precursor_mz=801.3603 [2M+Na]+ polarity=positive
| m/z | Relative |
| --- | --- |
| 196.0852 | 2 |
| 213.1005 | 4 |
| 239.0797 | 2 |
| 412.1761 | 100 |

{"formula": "C22H23N5O2", "name": "3-(1-methyl-4-phenyl-1H-pyrazol-3-yl)-1-{[3-(2-oxopyrrolidin-1-yl)phenyl]methyl}urea", "smiles": "Cn1cc(-c2ccccc2)c(NC(=O)NCc2cccc(N3CCCC3=O)c2)n1", "instrument": "Bruker timsTOF Pro 2", "collision_energy": "20/40/60 eV combined", "ccs": "270.5"}
